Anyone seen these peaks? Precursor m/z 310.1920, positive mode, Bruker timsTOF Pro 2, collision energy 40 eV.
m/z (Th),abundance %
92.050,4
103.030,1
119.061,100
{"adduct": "[M+H]+", "formula": "C19H23N3O", "groups": "alcohol, tertiary amine, nitrile, benzene ring, piperidine", "smiles": "Cn1cc(CN2CCCC(CO)(c3ccccc3)C2)cc1C#N"}
